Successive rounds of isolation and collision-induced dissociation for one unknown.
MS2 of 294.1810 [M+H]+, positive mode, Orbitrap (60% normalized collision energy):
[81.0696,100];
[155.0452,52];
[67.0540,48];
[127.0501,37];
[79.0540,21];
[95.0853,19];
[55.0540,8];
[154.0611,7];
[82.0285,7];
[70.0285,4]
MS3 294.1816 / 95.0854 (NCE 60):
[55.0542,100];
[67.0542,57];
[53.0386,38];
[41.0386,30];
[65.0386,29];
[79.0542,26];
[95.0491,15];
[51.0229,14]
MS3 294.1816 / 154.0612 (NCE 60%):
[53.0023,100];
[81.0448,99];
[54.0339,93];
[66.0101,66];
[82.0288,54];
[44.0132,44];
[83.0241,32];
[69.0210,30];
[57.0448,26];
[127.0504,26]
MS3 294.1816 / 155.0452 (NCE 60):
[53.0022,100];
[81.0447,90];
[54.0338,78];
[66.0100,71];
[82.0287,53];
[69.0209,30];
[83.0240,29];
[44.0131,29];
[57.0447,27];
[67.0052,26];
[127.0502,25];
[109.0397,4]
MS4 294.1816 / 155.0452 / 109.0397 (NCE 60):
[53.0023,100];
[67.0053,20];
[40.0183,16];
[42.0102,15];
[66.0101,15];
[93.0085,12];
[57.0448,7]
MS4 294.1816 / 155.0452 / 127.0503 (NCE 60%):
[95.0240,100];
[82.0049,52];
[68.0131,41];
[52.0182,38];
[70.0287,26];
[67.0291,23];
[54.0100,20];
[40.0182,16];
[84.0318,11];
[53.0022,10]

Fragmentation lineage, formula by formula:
C15H24N3O3+, minus C8H13N3O3 gives C7H11+
C15H24N3O3+, minus C9H16O gives C6H8N3O2+
Question: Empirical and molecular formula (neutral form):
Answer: C15H23N3O3
Question: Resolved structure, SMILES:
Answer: COc1ccc(C(=O)NC(CCO)C2CCCCC2)nn1
